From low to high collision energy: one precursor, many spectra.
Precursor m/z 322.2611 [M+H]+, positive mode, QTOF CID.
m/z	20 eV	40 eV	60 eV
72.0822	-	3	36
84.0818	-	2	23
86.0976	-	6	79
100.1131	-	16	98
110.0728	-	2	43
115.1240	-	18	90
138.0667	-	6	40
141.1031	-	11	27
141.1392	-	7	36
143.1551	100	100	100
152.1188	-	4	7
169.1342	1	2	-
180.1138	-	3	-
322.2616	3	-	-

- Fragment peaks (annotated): 143.1551 C8H19N2+, 141.1392 C8H17N2+, 141.1031 C7H13N2O+, 138.0667 C6H8N3O+, 115.1240 C6H15N2+, 110.0728 C5H8N3+, 100.1131 C6H14N+, 86.0976 C5H12N+
- Formula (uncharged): C17H31N5O
- Proposed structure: c1(NC(=O)N2CCCN(CCC)CC2)c(C)nn(C(C)C)c1C
